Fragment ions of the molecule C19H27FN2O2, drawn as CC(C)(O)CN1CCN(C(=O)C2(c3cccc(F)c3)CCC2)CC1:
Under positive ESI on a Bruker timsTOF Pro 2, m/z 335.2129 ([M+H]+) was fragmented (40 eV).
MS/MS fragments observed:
strong (>30%): 149.0766 [C10H10F+]
medium (5-30%): 109.0451 [C7H6F+] 121.0453 [C8H6F+] 289.1709 [C17H22FN2O+] 129.0703 [C10H9+]
weak (<5%): 147.0610 [C10H8F+] 218.0975 [C13H13FNO+] 134.0530 [C9H7F+] 246.1287 [C15H17FNO+] 141.1391 [C8H17N2+] 317.2031 [C19H26FN2O+]
